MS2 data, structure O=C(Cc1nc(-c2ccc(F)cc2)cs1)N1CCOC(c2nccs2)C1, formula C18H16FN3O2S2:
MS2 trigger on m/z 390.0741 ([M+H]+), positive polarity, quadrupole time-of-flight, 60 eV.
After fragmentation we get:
72.0454 : 2% [C3H6NO+]
100.0226 : 9%
109.0456 : 10% [C7H6F+]
121.0457 : 3%
148.0563 : 3%
152.0096 : 100%
165.0173 : 9%
192.0284 : 20% [C10H7FNS+]
220.0232 : 44% [C11H7FNOS+]
CCS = 187.5
